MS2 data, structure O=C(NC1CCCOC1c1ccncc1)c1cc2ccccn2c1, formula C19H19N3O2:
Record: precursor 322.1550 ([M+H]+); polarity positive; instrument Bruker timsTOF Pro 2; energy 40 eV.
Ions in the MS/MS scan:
[106.0662, 5]
[118.0664, 4]
[134.0609, 100]
[162.0922, 94]
